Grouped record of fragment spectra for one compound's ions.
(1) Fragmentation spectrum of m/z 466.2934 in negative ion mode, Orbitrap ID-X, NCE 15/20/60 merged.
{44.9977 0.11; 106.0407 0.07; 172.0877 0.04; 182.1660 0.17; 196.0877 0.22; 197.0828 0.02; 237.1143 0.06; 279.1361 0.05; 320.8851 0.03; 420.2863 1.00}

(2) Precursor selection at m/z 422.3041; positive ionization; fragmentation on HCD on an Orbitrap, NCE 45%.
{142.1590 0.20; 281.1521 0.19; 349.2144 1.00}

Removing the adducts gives 421.2952 from 466.2934 as [M+HCOO]-; 421.2968 from 422.3041 as [M+H]+.
{"formula": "C24H35N7", "fragments": "from the [M+H]+ precursor, 349.2144 C20H25N6+, 281.1521 C15H17N6+, 142.1590 C9H20N+", "class": "Organoheterocyclic compounds > Quinolines and derivatives > Aminoquinolines and derivatives", "smiles": "CCN(CC)CCCC(C)Nc1nc(C)cc(Nc2ccc3nc(C)cc(N)c3c2)n1"}
